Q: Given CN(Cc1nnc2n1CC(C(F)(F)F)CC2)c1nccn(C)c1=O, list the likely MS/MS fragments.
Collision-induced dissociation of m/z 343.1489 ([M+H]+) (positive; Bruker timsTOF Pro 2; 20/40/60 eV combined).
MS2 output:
+++ over 30%: 111.056 [C5H7N2O+] 152.082 [C7H10N3O+] 204.075 [C8H9F3N3+] 343.149 [C14H18F3N6O+]
++ 5 to 30%: 83.061 [C4H7N2+] 130.047
+ up to 5%: 103.036
